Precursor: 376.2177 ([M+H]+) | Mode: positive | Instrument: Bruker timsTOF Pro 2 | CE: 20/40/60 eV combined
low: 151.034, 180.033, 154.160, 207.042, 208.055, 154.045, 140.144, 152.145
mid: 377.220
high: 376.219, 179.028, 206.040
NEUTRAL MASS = 375.2093
FRAGMENTS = 206.040 C9H8N3OS+; 154.160 C10H20N+
FORMULA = C19H29N5OS
GROUPS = amide, tertiary amine, piperidine, pyrazole, thiazole
SMILES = CCc1csc(-n2cc(C(=O)NCC3CCCN(CC(C)C)C3)cn2)n1
